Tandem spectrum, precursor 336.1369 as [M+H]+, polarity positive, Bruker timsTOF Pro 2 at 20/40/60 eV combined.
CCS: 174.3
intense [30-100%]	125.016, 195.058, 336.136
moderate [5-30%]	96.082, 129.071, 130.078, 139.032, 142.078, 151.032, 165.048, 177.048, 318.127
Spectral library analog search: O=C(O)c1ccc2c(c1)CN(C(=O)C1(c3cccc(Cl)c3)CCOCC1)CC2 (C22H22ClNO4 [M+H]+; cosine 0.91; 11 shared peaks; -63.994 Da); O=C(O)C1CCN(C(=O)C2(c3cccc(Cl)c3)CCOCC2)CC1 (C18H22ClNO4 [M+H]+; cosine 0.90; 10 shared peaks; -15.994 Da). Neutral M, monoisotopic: 335.1288. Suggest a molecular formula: C18H22ClNO3. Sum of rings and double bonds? 8. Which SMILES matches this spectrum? C1CC12CN(C(=O)C1(c3cccc(Cl)c3)CCOCC1)CC2O. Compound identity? 5-[4-(3-chlorophenyl)oxane-4-carbonyl]-5-azaspiro[2.4]heptan-7-ol.
